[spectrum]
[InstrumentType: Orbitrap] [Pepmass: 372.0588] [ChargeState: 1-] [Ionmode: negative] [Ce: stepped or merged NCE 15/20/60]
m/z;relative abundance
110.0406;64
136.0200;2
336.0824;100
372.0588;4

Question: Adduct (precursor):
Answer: [M+Cl]-
Question: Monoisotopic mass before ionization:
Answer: 337.0896
Question: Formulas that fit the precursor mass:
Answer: C15H16FN3O3S (-0.7 ppm), C8H19ClF2N5O3P (+3.5 ppm), C9H22Cl2FN5OS (-3.6 ppm), C16H17FNO4P (+4.4 ppm), C10H11F4N7O2 (-4.9 ppm); 42 CHNOPSFCl formulas within 5 ppm
Question: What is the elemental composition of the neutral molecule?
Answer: C15H16FN3O3S
Question: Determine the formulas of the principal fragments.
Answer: 336.0824 C15H15FN3O3S-, 110.0406 C6H5FN-
Question: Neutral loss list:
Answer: ClH (hydrogen chloride) to 336.0824
Question: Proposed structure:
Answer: CN(C)S(=O)(=O)c1cccc(NC(=O)Cc2ccc(F)cn2)c1
